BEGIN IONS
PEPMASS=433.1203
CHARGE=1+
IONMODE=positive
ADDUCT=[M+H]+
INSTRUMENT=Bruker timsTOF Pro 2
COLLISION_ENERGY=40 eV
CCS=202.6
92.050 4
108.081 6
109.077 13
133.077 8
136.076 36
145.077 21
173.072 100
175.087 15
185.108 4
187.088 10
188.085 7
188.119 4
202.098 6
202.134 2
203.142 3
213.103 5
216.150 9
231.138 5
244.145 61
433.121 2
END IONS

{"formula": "C21H22Cl2N4O2", "fragments": "244.145 C14H18N3O+; 175.087 C10H11N2O+; 173.072 C10H9N2O+; 145.077 C9H9N2+; 109.077 C6H9N2+", "rdbe": "12", "groups": "amide; tertiary amine; benzene ring; pyridine; pyrimidine; aryl chloride", "smiles": "CCCN(CC(=O)Nc1cc(Cl)ccc1Cl)Cc1cc(=O)n2cccc(C)c2n1", "name": "N-(2,5-dichlorophenyl)-2-[({9-methyl-4-oxo-4H-pyrido[1,2-a]pyrimidin-2-yl}methyl)(propyl)amino]acetamide"}
